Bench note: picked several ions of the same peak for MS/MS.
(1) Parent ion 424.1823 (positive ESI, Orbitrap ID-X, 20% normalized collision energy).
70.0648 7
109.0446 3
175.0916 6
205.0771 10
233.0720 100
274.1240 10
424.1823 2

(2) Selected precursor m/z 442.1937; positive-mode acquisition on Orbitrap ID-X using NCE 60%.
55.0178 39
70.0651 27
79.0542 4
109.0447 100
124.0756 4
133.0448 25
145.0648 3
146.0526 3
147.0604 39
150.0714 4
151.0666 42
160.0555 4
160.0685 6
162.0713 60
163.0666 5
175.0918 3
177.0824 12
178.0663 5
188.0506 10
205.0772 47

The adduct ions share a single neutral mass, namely 441.1856 from 424.1823 as [M+H-H2O]+, 441.1864 from 442.1937 as [M+H]+.
1. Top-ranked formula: C24H25F2N3O3
2. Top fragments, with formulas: from the [M+H]+ precursor, 205.0772 C11H10FN2O+, 162.0713 C10H9FN+, 151.0666 C8H8FN2+, 147.0604 C10H8F+, 109.0447 C7H6F+
3. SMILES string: Cc1cc(-c2noc(CCC(=O)N3CCCC3CC(O)c3ccc(F)cc3)n2)ccc1F
